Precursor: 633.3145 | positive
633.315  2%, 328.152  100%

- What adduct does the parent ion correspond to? [2M+Na]+
- Elemental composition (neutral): C17H23NO4
- Which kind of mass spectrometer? Bruker timsTOF Pro 2
- Collision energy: stepped 20/40/60 eV
- CCS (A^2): 254.2
